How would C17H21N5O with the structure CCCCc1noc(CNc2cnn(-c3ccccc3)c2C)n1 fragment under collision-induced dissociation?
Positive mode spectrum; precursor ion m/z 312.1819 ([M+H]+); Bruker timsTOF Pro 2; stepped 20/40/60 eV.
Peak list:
major (> 30 %)	312.183; 186.103; 118.066
moderate (5–30 %)	169.077; 159.092; 157.077; 130.066; 93.045; 77.039
minor (≤ 5 %)	214.098; 184.087; 172.088; 158.083; 145.076; 117.058; 104.050
